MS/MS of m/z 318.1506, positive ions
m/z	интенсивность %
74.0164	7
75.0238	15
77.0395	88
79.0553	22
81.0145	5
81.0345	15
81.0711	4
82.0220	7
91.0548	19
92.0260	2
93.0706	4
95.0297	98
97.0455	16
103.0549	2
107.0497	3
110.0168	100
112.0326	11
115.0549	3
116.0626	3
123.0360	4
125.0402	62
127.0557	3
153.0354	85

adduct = [M+H]+
candidate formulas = C11H20FN7OS (-0.3 ppm), C18H20FNO3 (+1.9 ppm), C12H21FN5O2P (+5.2 ppm), C13H20F5NO2 (+6.0 ppm), C15H24FNO3S (-8.7 ppm); 37 CHNOPSFCl formulas within 10 ppm
formula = C18H20FNO3
smiles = COc1cccc(C(=O)N2CCCCCC2c2ccco2)c1F
instrument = Bruker timsTOF Pro 2
collision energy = 60 eV
ccs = 169.4
